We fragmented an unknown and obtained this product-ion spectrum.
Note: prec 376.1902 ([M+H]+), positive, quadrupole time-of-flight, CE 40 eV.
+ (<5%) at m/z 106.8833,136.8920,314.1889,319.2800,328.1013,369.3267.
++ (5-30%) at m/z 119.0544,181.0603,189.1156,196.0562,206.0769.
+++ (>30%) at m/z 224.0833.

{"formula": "C19H26ClN5O", "smiles": "CC(c1nnnn1C1CCCCC1)N1CCOC(c2cccc(Cl)c2)C1"}
